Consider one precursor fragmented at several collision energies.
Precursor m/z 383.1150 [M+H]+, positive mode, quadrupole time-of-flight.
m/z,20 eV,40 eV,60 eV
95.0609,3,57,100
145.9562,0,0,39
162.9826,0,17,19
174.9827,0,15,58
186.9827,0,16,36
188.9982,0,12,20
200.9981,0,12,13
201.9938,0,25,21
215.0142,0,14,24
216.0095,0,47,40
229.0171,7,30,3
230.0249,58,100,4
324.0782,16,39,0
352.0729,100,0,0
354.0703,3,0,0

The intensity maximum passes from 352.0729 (C15H16Cl2N5O+) at low energy to 95.0609 (C5H7N2+) at high energy.
Exercise: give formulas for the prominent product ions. 352.0729 C15H16Cl2N5O+; 324.0782 C14H16Cl2N5+; 230.0249 C9H10Cl2N3+; 216.0095 C8H8Cl2N3+; 215.0142 C9H9Cl2N2+; 201.9938 C7H6Cl2N3+; 200.9981 C8H7Cl2N2+; 188.9982 C7H7Cl2N2+. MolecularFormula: C16H20Cl2N6O. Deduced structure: CNC(C(=O)N1CCN(c2ncc(Cl)cc2Cl)CC1)c1cnn(C)c1.
